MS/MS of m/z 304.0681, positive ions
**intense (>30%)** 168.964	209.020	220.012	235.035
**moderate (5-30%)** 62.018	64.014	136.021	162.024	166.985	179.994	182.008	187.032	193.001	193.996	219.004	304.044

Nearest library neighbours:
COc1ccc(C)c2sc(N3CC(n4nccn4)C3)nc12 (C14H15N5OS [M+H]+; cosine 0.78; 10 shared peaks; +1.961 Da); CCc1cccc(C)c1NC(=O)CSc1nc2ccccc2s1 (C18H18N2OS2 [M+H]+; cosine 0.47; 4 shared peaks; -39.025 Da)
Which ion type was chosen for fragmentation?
[M+H]+
Empirical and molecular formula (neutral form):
C13H13N5S2
Instrument:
Orbitrap ID-X
Collision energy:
NCE 45
